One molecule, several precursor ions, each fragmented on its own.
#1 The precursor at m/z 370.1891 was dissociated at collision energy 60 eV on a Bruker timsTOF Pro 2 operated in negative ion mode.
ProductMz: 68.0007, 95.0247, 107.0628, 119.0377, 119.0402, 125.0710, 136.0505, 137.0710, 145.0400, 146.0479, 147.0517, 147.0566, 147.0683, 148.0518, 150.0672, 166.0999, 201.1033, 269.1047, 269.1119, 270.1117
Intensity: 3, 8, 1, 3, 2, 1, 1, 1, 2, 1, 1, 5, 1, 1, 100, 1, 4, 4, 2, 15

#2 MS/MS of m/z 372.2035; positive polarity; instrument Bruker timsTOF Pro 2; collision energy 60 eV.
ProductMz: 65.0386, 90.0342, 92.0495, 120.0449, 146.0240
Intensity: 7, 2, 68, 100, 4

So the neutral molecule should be 371.1964 from 370.1891 as [M-H]-, 371.1962 from 372.2035 as [M+H]+.
{"formula": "C19H25N5O3", "fragments": "from the [M-H]- precursor, 269.1047 C14H13N4O2-; 201.1033 C12H13N2O-; 150.0672 C7H8N3O-; 147.0566 C8H7N2O-; 95.0247 C4H3N2O-", "smiles": "Cc1noc(C2CCN(C(=O)c3ccc(NC(=O)NC(C)C)cc3)CC2)n1"}
